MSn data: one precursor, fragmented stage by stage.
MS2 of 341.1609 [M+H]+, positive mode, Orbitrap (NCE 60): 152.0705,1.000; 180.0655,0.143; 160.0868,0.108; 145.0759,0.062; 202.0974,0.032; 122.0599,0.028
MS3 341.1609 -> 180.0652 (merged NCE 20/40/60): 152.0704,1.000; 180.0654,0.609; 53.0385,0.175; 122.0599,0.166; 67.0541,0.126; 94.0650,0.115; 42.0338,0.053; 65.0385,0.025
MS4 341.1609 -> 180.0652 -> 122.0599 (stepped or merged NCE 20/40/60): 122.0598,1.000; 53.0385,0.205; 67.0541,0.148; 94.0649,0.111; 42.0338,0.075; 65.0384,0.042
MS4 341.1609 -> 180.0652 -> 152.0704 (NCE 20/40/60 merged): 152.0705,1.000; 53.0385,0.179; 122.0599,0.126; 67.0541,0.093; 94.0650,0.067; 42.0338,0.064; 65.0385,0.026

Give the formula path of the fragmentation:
C18H21N4O3+ -(C9H11N3)-> C9H10NO3+ -(C2H2O2)-> C7H8NO+
C18H21N4O3+ -(C9H11N3)-> C9H10NO3+ -(CO)-> C8H10NO2+
{"formula": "C18H20N4O3", "smiles": "COc1cn(CC(=O)NCc2nc3ccccc3n2C)c(C)cc1=O"}
